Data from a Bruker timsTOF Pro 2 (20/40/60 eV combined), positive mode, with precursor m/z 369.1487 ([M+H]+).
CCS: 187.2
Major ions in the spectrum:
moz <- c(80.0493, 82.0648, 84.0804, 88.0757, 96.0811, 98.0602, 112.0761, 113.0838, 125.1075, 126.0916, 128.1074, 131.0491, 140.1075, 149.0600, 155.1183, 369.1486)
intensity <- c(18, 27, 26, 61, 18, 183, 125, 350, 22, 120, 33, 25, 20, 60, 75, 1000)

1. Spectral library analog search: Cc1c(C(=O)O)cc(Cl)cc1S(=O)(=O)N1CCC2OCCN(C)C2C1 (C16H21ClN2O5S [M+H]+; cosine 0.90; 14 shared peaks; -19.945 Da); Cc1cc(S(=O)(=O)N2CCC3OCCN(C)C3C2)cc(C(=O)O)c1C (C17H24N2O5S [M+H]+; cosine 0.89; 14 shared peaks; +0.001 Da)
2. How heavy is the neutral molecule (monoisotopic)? 368.1406
3. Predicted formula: C17H24N2O5S
4. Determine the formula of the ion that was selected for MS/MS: C17H25N2O5S+
5. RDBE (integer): 7
6. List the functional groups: carboxylic acid; tertiary amine; sulfonamide; benzene ring; piperidine; morpholine
7. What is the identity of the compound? 2,4-dimethyl-5-({4-methyl-octahydro-2H-pyrido[4,3-b][1,4]oxazin-6-yl}sulfonyl)benzoic acid
8. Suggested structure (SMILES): Cc1cc(C)c(S(=O)(=O)N2CCC3OCCN(C)C3C2)cc1C(=O)O
